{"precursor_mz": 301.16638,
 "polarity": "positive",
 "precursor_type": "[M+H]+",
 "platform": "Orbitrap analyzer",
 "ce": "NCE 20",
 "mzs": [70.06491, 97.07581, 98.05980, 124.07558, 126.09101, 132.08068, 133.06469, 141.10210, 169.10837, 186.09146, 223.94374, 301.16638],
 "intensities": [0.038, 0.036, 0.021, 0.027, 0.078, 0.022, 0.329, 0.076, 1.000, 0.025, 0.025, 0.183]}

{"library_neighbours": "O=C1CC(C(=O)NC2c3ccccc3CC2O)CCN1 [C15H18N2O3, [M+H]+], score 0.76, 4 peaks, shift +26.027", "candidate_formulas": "C16H20N4O2 (+1.6 ppm), C11H21ClN8 (+4.4 ppm), C15H25ClN2O2 (-4.5 ppm); 13 CHNOPSFCl formulas within 5 ppm", "formula": "C16H20N4O2", "smiles": "OC1c2ccccc2CC1n1cc(CN2CCOCC2)nn1"}
